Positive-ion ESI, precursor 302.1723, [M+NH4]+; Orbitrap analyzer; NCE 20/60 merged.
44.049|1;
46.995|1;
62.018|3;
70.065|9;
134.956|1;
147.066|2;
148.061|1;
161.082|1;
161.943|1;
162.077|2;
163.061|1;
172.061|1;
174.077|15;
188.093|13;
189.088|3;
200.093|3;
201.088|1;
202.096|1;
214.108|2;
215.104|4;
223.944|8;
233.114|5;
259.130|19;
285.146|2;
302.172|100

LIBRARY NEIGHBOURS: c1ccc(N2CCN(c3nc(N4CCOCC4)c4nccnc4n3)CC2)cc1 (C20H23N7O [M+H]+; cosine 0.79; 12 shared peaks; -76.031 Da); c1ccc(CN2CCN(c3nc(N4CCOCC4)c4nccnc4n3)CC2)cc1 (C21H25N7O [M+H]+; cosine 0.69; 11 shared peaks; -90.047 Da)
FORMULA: C14H16N6O
FRAGMENTS: 174.077 C8H8N5+
SMILES: Cn1ncc2c(Nc3ccccc3)nc(NCCO)nc21
